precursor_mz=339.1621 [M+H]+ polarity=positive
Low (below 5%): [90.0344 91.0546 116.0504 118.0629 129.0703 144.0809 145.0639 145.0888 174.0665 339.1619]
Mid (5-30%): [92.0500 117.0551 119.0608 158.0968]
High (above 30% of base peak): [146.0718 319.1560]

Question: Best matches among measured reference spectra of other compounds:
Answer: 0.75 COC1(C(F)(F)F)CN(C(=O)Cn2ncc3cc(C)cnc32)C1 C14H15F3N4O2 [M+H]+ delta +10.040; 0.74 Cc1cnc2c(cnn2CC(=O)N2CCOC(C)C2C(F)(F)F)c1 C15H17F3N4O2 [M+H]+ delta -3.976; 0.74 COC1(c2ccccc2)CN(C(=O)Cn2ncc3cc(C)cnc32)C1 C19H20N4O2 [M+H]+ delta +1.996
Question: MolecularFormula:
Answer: C19H19FN4O
Question: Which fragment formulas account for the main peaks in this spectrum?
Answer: 319.1560 C19H19N4O+, 158.0968 C11H12N+, 146.0718 C8H8N3+, 91.0546 C7H7+
Question: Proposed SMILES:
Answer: c1nc2c(cnn2CC(=O)N2CCC(F)(c3ccccc3)C2)cc1C
Question: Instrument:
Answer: Bruker timsTOF Pro 2
Question: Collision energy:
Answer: 20/40/60 eV combined
Question: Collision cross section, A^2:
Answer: 183.9
